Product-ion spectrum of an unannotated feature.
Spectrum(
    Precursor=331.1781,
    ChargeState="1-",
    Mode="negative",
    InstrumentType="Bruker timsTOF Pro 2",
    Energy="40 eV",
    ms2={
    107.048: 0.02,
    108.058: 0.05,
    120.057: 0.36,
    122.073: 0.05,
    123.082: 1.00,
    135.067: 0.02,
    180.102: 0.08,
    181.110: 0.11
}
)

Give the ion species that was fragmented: [M-H]-. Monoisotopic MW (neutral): 332.1848. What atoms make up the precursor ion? C17H23N4O3-. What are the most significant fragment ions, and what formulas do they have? 181.110 C8H13N4O-; 123.082 C8H11O-; 120.057 C6H6N3-. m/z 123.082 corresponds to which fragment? C8H11O-. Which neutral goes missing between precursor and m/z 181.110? C9H10O2. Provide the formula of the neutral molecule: C17H24N4O3. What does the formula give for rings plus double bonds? 8. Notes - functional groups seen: amide; furan. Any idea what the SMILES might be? CCc1cc(C(=O)N(C)CC2OCCC2c2ncn[nH]2)oc1CC.
